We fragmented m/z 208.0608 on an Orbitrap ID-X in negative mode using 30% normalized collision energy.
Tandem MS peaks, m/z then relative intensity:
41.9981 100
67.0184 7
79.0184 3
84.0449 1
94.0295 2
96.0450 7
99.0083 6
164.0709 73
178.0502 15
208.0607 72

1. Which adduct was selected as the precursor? [M-H]-
2. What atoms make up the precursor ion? C10H10NO4-
3. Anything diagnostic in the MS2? 41.9981 = cyanate
4. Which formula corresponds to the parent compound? C10H11NO4
5. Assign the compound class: Organoheterocyclic compounds / Pyrrolidines
6. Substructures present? carboxylic acid; lactam; furan
7. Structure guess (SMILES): O=C(O)C1CC(=O)N(Cc2ccco2)C1
